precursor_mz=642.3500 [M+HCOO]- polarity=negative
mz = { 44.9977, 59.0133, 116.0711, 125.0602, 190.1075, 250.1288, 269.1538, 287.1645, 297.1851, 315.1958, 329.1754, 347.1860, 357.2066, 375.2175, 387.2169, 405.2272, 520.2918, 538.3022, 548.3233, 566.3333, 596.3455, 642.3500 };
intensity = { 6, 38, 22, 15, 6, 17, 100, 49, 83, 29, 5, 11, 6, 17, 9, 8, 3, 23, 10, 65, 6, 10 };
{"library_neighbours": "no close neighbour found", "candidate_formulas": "C27H56ClN5O3S2 (+0.8 ppm), C31H51NO10 (+0.8 ppm), C21H51F3N9O3PS (-1.2 ppm), C25H52F5N5OS2 (-2.6 ppm); 113 CHNOPSFCl formulas within 5 ppm", "formula": "C31H51NO10", "fragments": "566.3333 C30H48NO9-; 538.3022 C28H44NO9-; 375.2175 C22H31O5-; 347.1860 C20H27O5-; 315.1958 C20H27O3-; 125.0602 C7H9O2-; 116.0711 C5H10NO2-; 59.0133 C2H3O2-", "diagnostic_ions": "59.0133 = acetate or sugar cross-ring ion", "smiles": "CCC1OC(=O)CC(O)C(C)C(OC2OC(C)C(O)C(N(C)C)C2O)C(CC=O)CC(C)C(=O)C=CC(C)=CC1CO", "name": "Mycaminosyltylonolide", "instrument": "Orbitrap ID-X", "collision_energy": "15% (normalized)"}
